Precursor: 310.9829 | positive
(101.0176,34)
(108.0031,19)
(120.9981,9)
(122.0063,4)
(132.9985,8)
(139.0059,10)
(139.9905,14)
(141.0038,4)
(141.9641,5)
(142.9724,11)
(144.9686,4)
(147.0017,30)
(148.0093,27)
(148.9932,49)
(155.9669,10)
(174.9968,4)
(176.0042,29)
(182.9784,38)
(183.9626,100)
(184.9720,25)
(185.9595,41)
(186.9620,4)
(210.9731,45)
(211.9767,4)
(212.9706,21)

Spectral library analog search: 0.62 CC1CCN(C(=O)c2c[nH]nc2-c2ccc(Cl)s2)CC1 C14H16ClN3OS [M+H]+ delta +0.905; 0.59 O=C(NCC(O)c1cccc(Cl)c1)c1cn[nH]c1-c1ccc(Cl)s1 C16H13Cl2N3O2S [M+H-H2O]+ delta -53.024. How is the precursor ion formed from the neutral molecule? [M+H]+. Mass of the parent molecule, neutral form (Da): 309.9750. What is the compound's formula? C11H7ClN4OS2. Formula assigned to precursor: C11H8ClN4OS2+. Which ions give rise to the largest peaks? 210.9731 C8H4ClN2OS+; 182.9784 C7H4ClN2S+; 148.0093 C7H4N2S+; 147.0017 C7H3N2S+; 101.0176 C3H5N2S+. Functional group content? amide, benzene ring, thiazole, aryl chloride. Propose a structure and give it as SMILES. c1(C)nnsc1C(=O)Nc1nc2ccc(Cl)cc2s1. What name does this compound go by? N-(6-chloro-1,3-benzothiazol-2-yl)-4-methyl-1,2,3-thiadiazole-5-carboxamide. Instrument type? Bruker timsTOF Pro 2. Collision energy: 60 eV. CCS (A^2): 167.5.
